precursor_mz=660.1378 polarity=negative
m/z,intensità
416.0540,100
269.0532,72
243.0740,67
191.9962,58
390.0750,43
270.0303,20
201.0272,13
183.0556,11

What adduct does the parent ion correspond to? [M-H]-. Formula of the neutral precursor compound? C32H23ClF3N7O4. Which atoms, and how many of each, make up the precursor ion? C32H22ClF3N7O4-. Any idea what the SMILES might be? O=C(Nc1cccc(-c2nc(-c3ccc(NC(=O)c4cccnc4)cc3Cl)no2)c1)Nc1ccc(NC(=O)C2CC2)c(C(F)(F)F)c1. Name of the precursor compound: EGFR-IN-8. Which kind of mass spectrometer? Orbitrap ID-X. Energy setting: merged NCE 15/20/60.
